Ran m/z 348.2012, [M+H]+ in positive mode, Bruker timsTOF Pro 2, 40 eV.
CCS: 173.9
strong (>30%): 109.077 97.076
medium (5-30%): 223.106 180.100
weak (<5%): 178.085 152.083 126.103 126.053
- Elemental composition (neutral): C15H24F3N5O
- Proposed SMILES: Cc1c(CNC(=O)NCC2CCN(CC(F)(F)F)CC2)cnn1C
